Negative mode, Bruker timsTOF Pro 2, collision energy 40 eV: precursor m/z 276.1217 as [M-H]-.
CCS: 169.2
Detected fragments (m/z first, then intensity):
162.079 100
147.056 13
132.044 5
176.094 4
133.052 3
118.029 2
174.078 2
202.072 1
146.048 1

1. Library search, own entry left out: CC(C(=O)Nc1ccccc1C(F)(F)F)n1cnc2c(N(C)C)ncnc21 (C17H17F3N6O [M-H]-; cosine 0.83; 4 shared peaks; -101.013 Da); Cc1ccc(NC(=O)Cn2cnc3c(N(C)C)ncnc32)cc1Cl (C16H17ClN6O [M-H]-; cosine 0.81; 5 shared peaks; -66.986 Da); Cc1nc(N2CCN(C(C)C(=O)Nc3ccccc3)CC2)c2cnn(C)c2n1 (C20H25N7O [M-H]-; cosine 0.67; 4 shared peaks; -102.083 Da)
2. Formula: C11H15N7O2
3. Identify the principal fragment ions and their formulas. 176.094 C8H10N5-; 162.079 C7H8N5-
4. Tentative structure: CNC(=O)NC(=O)Cn1cnc2c(N(C)C)ncnc21
